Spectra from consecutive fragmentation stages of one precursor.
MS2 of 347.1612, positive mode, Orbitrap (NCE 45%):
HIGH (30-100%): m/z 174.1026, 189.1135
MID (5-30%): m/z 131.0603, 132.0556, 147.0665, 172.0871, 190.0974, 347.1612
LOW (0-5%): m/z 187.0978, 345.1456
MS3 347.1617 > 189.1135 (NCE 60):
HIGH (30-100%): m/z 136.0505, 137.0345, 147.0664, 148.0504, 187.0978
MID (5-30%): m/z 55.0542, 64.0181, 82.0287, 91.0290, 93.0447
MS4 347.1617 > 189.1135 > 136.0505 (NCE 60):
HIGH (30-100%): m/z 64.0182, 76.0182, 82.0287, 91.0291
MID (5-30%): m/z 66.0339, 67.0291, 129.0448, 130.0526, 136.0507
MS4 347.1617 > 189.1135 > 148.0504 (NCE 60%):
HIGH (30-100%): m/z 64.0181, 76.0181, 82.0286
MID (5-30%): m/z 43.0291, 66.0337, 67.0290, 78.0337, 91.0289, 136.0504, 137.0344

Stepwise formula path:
C19H19N6O+ -(C9H6N2O)-> C10H13N4+
So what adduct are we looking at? [M+H]+
Candidate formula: C19H18N6O
Output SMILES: c1cnc2[nH]cc(Cc3nc(-c4ccnc(N5CCCC5)c4)no3)c2c1
